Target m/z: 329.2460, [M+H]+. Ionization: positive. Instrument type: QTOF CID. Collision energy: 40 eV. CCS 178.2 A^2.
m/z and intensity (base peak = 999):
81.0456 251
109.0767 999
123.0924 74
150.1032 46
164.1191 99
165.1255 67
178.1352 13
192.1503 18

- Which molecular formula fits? C18H28N6
- 2D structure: CCc1cc(N2CCCN(Cc3cnn(CC)c3)CC2)nc(C)n1
